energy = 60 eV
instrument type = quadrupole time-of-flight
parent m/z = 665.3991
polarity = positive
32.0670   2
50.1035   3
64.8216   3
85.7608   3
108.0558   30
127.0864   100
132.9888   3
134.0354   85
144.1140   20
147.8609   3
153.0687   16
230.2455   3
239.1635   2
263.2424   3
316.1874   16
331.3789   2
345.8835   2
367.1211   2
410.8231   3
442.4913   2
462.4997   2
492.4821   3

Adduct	[2M+H]+
Fragments	144.1140 C6H14N3O+, 134.0354 C6H4N3O+, 127.0864 C6H11N2O+, 108.0558 C5H6N3+
Formula	C16H24N6O2
Smiles	CC(C)(C)n1cc(C#N)cc1NC(=O)NC1CCN(C(N)=O)CC1
Name	4-{[(1-tert-butyl-4-cyano-1H-pyrrol-2-yl)carbamoyl]amino}piperidine-1-carboxamide
